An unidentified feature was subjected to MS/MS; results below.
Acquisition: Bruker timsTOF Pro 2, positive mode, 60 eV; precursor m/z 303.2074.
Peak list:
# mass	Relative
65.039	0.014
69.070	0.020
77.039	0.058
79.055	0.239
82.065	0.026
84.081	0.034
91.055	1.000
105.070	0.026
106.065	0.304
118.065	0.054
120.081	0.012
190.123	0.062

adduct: [M+H]+
formula: C18H26N2O2
smiles: NC(C(=O)N1CCC(OC2CCCC2)CC1)c1ccccc1
